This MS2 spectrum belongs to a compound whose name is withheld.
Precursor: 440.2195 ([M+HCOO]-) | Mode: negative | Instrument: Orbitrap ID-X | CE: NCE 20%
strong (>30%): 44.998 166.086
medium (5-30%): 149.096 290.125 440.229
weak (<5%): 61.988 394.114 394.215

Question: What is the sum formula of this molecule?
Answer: C23H29N3O3
Question: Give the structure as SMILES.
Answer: O=C(NC1CCCC1)C1CC(=O)N(c2ccc3c(c2)CCN3C(=O)C2CCC2)C1
